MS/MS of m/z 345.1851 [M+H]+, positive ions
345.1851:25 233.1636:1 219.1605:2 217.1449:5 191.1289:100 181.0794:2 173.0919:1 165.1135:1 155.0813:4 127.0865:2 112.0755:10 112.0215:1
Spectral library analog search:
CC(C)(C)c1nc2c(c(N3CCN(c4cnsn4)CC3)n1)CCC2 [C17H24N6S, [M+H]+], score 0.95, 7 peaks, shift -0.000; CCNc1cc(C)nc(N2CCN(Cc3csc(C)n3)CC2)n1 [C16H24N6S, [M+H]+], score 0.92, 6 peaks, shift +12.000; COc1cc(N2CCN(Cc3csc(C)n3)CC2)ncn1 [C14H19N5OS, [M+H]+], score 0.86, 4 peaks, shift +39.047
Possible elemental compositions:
C17H24N6S (-1.4 ppm), C19H27F3S (-2.1 ppm), C16H28N2O4S (+2.5 ppm); 24 CHNOPSFCl formulas within 5 ppm
Which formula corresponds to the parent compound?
C17H24N6S
Name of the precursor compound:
2-{4-[(2-methyl-1,3-thiazol-4-yl)methyl]piperazin-1-yl}-4-(pyrrolidin-1-yl)pyrimidine
Top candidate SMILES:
Cc1nc(CN2CCN(c3nccc(N4CCCC4)n3)CC2)cs1
Which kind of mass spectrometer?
Orbitrap ID-X
Energy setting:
NCE 30%
